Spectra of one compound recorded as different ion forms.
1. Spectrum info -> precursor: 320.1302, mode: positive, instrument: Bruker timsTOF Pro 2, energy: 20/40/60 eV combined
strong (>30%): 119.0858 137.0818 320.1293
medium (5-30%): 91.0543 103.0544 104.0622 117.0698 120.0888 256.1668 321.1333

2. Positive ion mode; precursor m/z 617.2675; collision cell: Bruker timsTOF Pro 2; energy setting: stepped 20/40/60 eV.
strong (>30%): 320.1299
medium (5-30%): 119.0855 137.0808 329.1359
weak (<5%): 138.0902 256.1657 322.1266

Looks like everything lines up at 297.1410 from 320.1302 as [M+Na]+; 297.1391 from 617.2675 as [2M+Na]+ neutral.
- Anyone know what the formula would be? C15H23NO3S
- Annotate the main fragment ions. from the [M+Na]+ precursor, 137.0818 C6H12NNaO+; 119.0858 C9H11+; 104.0622 C8H8+; 103.0544 C8H7+; 91.0543 C7H7+
- Candidate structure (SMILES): Cc1ccc(C)c(CS(=O)(=O)C(C)C(=O)NC(C)C)c1
